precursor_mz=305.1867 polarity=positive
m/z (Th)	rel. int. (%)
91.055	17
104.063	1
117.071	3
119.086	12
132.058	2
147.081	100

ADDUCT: [M+H]+
FORMULA: C17H24N2O3
FRAGMENTS: 147.081 C10H11O+, 119.086 C9H11+, 91.055 C7H7+
DIAGNOSTIC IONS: 91.055 = benzyl/tropylium
GROUPS: carboxylic acid, amide, tertiary amine, benzene ring
SMILES: CC(C)c1ccc(C(=O)N2CCCN(CC(=O)O)CC2)cc1
NAME: 2-{4-[4-(propan-2-yl)benzoyl]-1,4-diazepan-1-yl}acetic acid
INSTRUMENT: Bruker timsTOF Pro 2
COLLISION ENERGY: 40 eV
CCS: 176.8
